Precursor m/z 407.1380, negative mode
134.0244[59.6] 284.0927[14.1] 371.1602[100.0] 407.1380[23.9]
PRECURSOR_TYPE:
[M+Cl]-
Formula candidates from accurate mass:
C20H24N2O5 (+0.2 ppm), C17H25FN2O6 (-2.9 ppm), C21H20N6O (-3.4 ppm), C16H31F2O3PS (-3.7 ppm), C13H21FN8O4 (+4.4 ppm); 41 CHNOPSFCl formulas within 5 ppm
Molecular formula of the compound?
C20H24N2O5
Annotated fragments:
371.1602 C20H23N2O5-; 284.0927 C16H14NO4-; 134.0244 C7H4NO2-
Best-matching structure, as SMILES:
COc1cc(C(=O)Nc2cccc(OCC(=O)N(C)C)c2)cc(OC)c1C
Which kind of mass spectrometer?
Orbitrap ID-X, MSn scans merged into one pseudo-MS2
CE:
stepped or merged NCE 15/20/40/60
